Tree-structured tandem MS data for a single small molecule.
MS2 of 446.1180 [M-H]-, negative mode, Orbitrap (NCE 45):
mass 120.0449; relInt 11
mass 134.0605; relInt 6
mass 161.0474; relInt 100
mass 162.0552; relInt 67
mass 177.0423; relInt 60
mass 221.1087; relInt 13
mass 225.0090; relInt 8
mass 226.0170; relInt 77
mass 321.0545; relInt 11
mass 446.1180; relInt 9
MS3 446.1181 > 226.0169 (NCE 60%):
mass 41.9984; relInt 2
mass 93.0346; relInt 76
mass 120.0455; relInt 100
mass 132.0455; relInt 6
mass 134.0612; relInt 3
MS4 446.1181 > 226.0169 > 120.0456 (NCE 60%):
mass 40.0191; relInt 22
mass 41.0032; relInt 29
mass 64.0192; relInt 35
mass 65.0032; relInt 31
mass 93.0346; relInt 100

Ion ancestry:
C21H21FN3O5S- -(C12H13FN2O)-> C9H8NO4S- -(C2H2O3S)-> C7H6NO-
{"formula": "C21H22FN3O5S", "smiles": "Cc1ccc(NC(=O)C2CCCN2S(=O)(=O)c2cc3c(cc2C)NC(=O)CO3)cc1F"}
